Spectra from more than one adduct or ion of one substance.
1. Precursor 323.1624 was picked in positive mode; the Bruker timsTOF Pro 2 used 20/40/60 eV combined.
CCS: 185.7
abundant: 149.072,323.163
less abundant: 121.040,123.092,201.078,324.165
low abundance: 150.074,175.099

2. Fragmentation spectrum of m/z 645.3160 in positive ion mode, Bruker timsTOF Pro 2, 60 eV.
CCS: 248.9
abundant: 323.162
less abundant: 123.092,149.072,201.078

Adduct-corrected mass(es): 322.1551 from 323.1624 as [M+H]+, 322.1544 from 645.3160 as [2M+H]+.
{"formula": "C17H18N6O", "fragments": "from the [M+H]+ precursor, 201.078 C10H9N4O+, 175.099 C9H11N4+, 149.072 C8H9N2O+, 123.092 C7H11N2+, 121.040 C6H5N2O+", "smiles": "Cn1cnnc1-c1cccc(NC(=O)c2cnn3c2CCCC3)c1"}
